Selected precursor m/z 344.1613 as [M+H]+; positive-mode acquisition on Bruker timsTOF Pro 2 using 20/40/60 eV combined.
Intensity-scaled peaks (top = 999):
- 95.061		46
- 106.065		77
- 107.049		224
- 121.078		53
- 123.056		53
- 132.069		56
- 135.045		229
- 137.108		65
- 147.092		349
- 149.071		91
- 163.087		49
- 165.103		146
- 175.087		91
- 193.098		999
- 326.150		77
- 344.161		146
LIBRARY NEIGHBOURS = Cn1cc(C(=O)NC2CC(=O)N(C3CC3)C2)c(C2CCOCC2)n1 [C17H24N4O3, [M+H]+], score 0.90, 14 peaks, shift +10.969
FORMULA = C18H21N3O4
FRAGMENTS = 193.098 C10H13N2O2+, 165.103 C9H13N2O+, 147.092 C9H11N2+, 135.045 C8H7O2+, 107.049 C7H7O+
RDBE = 10
SMILES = Cn1cc(C(=O)NCc2ccc(C(=O)O)cc2)c(C2CCOCC2)n1
